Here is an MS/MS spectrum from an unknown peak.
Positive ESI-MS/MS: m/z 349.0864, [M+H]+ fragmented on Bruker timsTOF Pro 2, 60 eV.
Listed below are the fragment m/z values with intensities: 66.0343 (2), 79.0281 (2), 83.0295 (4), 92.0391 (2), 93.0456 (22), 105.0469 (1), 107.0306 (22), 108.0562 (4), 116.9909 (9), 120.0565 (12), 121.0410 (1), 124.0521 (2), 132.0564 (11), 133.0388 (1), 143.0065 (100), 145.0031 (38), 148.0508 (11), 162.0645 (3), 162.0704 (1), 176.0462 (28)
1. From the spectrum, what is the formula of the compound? C16H14ClFN4O2
2. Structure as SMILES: CN(Cc1ccc(Cl)c(F)c1)C(=O)c1cnc2c(cnn2C)c1O
3. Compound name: N-[(4-chloro-3-fluorophenyl)methyl]-4-hydroxy-N,1-dimethyl-1H-pyrazolo[3,4-b]pyridine-5-carboxamide
